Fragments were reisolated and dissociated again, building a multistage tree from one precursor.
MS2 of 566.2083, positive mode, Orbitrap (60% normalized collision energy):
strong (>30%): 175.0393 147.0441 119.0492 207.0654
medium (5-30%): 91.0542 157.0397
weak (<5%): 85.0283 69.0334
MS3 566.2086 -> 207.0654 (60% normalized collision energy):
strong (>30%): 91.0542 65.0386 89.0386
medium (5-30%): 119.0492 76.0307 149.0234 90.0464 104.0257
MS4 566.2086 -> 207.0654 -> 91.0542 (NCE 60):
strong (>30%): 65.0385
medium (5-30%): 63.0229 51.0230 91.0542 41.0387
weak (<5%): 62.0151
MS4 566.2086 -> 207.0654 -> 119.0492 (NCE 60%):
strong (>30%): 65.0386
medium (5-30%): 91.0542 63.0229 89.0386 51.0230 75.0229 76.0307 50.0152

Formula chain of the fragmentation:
C23H36NO15+ -(C12H25NO11)-> C11H11O4+ -(C4H4O4)-> C7H7+
C23H36NO15+ -(C12H25NO11)-> C11H11O4+ -(C3H4O3)-> C8H7O+
What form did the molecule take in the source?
[M+NH4]+
Based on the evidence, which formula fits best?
C23H32O15
What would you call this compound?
Sibiricose A1
What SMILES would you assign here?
COc1cc(C=CC(=O)OCC2OC(OC3(CO)OC(CO)C(O)C3O)C(O)C(O)C2O)cc(OC)c1O
